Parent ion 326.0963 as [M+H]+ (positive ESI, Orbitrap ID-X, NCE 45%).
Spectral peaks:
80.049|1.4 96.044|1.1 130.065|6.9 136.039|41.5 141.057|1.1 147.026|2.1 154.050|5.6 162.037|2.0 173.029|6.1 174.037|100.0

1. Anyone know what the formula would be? C17H15N3O2S
2. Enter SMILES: COc1ncccc1C(=O)NCc1cccnc1-c1ccsc1
